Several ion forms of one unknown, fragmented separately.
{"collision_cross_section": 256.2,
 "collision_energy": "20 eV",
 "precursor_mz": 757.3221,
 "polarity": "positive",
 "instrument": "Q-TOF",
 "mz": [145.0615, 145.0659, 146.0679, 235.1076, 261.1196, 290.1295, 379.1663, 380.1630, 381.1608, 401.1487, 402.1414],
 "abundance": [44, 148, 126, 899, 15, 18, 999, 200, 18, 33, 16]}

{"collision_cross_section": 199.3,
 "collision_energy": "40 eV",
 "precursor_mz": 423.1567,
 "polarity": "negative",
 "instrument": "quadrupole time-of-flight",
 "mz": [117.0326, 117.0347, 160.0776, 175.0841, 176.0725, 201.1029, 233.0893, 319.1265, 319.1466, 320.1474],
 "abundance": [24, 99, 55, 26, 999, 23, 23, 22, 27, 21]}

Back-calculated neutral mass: 378.1574 from 757.3221 as [2M+H]+, 378.1585 from 423.1567 as [M+HCOO]-.
formula: C22H22N2O4
fragments: from the [2M+H]+ precursor, 379.1663 C22H23N2O4+, 235.1076 C12H15N2O3+, 145.0659 C10H9O+
smiles: CC(NC(=O)COc1cccc(N2CCCC2=O)c1)c1cc2ccccc2o1
name: N-[1-(1-benzofuran-2-yl)ethyl]-2-[3-(2-oxopyrrolidin-1-yl)phenoxy]acetamide
